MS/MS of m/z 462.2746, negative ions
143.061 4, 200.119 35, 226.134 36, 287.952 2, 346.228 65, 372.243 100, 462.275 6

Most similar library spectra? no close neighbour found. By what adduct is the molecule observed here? [M-H]-. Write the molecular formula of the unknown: C28H37N3O3. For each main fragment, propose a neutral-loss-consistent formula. 372.243 C25H30N3-; 346.228 C23H28N3-; 226.134 C14H16N3-; 200.119 C12H14N3-; 143.061 C9H7N2-. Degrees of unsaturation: 12. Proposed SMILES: CCOCCn1c(C2CCN(CCc3ccc(C(C)(C)C(=O)O)cc3)CC2)nc2ccccc21. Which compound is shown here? Bilastine. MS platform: Orbitrap ID-X. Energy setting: merged NCE 20/30/60.
